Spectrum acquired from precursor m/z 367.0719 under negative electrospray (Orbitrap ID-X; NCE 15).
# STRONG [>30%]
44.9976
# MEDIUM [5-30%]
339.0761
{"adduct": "[M+HCOO]-", "neutral_mass": "322.0736", "formula": "C13H14N4O4S", "rdbe": "9", "smiles": "COC(=O)c1ccc(S(=O)(=O)N2CC(n3ccnn3)C2)cc1"}
